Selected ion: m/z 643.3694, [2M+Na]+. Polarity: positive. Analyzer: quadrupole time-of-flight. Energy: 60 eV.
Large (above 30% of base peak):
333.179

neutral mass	310.1893
formula	C16H26N2O4
